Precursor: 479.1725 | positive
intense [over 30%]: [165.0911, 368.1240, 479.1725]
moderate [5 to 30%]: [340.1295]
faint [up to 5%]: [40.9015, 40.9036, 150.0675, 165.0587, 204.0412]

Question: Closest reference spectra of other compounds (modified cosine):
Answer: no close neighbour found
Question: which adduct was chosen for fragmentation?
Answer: [M+H]+
Question: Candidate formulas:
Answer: C25H23FN4O5 (-0.1 ppm), C21H28F2O10 (+0.4 ppm), C19H29Cl2FN6O3 (-2.1 ppm); 161 CHNOPSFCl formulas within 5 ppm
Question: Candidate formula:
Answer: C25H23FN4O5
Question: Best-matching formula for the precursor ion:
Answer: C25H24FN4O5+
Question: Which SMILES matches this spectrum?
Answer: COc1ccc(CCn2c(=O)c3ncccc3n(CC(=O)Nc3ccc(F)cc3)c2=O)cc1OC
Question: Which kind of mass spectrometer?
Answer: Orbitrap ID-X
Question: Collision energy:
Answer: NCE 20
